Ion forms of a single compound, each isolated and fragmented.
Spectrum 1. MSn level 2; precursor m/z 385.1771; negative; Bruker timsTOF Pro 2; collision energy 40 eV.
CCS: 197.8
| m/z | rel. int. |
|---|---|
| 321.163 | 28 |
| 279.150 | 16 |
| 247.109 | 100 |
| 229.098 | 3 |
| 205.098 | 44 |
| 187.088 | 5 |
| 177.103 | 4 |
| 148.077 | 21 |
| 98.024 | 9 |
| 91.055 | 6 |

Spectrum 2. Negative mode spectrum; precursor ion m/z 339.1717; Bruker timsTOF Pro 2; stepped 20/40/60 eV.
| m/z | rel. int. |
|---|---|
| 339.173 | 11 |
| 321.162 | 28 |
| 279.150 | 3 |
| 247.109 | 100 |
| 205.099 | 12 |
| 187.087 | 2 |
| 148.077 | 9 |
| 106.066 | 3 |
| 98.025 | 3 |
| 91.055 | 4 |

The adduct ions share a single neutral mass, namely 340.1789 from 385.1771 as [M+HCOO]-, 340.1790 from 339.1717 as [M-H]-.
Question: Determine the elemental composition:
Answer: C20H24N2O3
Question: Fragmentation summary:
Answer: from the [M+HCOO]- precursor, 321.163 C20H21N2O2-, 279.150 C18H19N2O-, 247.109 C13H15N2O3-, 205.098 C11H13N2O2-, 148.077 C9H10NO-
Question: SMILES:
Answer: CC(=O)Nc1ccc(C)c(C(=O)NC(C)C(O)Cc2ccccc2)c1
